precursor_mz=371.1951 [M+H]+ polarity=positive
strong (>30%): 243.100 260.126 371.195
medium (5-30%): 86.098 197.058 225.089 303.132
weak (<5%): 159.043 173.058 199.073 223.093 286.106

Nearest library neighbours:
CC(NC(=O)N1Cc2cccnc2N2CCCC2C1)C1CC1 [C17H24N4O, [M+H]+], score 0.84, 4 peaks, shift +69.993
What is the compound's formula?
C19H25F3N2O2
Identify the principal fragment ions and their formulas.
260.126 C13H17F3NO+; 243.100 C13H14F3O+; 225.089 C13H12F3+
Structure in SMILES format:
CC(NC(=O)NCC1(c2cccc(C(F)(F)F)c2)CCOCC1)C1CC1
MS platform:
Bruker timsTOF Pro 2
Energy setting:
20 eV
CCS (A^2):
182.4
